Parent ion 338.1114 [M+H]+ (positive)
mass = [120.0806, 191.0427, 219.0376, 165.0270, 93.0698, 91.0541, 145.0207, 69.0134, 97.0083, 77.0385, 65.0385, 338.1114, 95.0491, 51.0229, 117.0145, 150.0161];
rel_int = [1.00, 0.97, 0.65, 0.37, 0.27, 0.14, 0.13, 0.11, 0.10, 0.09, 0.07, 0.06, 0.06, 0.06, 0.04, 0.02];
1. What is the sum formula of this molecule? C16H14F3N3O2
2. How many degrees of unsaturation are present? 10
3. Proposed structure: CC(C(=O)N1Cc2ccccc2C1)n1nc(C(F)(F)F)ccc1=O
4. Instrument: Orbitrap ID-X, MSn scans merged into one pseudo-MS2
5. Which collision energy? NCE 15/20/40/60 merged
